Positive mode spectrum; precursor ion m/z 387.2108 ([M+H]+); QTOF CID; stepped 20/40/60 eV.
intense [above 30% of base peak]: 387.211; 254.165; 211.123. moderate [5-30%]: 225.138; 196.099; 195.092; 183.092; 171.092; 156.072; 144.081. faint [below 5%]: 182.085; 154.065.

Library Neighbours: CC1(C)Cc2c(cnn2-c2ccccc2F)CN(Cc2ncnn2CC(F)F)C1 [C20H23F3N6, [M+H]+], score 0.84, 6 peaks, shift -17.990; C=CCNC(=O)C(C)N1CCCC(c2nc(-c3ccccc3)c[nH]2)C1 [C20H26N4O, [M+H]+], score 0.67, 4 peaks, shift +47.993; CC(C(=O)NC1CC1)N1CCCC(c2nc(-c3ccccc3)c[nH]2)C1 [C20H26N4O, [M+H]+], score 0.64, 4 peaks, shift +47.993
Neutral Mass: 386.2031
Formula: C20H24F2N6
Precursor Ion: C20H25F2N6+
Smiles: CC1(C)Cc2c(cnn2-c2ccccc2)CN(Cc2ncnn2CC(F)F)C1
